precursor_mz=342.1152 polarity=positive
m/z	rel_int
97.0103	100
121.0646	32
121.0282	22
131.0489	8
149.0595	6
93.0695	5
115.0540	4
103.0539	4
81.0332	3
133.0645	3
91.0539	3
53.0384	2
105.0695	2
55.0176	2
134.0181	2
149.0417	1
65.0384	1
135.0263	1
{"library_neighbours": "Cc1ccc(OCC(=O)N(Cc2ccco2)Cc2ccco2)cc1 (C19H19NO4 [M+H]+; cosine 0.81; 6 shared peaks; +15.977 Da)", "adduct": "[M+H]+", "candidate_formulas": "C14H26Cl2NO2P (+0.3 ppm), C13H20N5O2PS (+1.1 ppm), C19H19NO3S (-1.9 ppm), C12H22ClFN3O3P (+2.3 ppm); 35 CHNOPSFCl formulas within 5 ppm", "formula": "C19H19NO3S", "fragments": "149.0595 C9H9O2+, 131.0489 C9H7O+, 121.0646 C8H9O+, 121.0282 C7H5O2+, 97.0103 C5H5S+", "groups": "amide; benzene ring; furan; thiophene", "smiles": "CCOc1ccccc1C(=O)N(Cc1ccoc1)Cc1cccs1", "instrument": "Orbitrap ID-X", "collision_energy": "NCE 60%"}
